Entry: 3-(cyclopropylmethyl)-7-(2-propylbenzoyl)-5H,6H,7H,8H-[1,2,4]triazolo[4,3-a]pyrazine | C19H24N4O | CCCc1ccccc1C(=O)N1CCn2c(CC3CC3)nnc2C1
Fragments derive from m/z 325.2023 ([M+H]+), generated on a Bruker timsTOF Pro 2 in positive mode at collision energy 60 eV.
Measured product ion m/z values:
129.0703 ... 100 = C10H9+ / 128.0625 ... 87 = C10H8+ / 91.0550 ... 66 = C7H7+ / 127.0547 ... 32 = C10H7+ / 117.0704 ... 11 = C9H9+ / 119.0861 ... 10 = C9H11+ / 132.0574 ... 7 = C7H6N3+ / 147.0809 ... 4 = C10H11O+ / 115.0546 ... 4 = C9H7+ / 77.0391 ... 3 = C6H5+ / 103.0551 ... 3 = C8H7+ / 131.0494 ... 3 = C9H7O+ / 177.1143 ... 2 = C9H13N4+
